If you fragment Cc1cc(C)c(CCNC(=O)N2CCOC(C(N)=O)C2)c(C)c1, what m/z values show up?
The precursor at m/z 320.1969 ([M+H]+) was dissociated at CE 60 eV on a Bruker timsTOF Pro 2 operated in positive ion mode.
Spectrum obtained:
86.060   100;
119.086   23;
117.070   19;
147.117   18;
91.055   16;
105.070   15;
145.102   13;
132.094   11;
131.085   9;
115.055   7;
116.062   6;
102.055   5;
130.078   4;
107.085   3
CCS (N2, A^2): 170.0
